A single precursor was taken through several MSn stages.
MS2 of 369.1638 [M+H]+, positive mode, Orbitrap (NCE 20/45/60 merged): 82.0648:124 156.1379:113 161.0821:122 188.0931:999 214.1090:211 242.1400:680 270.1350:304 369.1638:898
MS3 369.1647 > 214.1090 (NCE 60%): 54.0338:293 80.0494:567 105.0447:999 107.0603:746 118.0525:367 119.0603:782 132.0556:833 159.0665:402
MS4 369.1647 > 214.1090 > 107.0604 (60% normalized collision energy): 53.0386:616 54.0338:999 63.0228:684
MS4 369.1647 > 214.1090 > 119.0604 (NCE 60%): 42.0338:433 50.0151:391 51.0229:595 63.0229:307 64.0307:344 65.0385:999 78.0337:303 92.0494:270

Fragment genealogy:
C16H20F3N6O+ -(C5H8F3NO)-> C11H12N5+ -(C5H5N3)-> C6H7N2+
C16H20F3N6O+ -(C5H8F3NO)-> C11H12N5+ -(C4H5N3)-> C7H7N2+
1. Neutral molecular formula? C16H19F3N6O
2. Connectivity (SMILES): Cn1nccc1-c1ccc(N2CCC(C(=O)NCC(F)(F)F)CC2)nn1
